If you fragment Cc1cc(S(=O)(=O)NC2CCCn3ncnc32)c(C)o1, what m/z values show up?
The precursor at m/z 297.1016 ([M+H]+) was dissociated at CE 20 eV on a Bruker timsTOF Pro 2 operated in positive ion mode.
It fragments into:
mz,intensity
95.0497,128
122.0719,999
159.0117,88
176.0379,22
185.0495,37
297.1025,754
CCS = 166.3
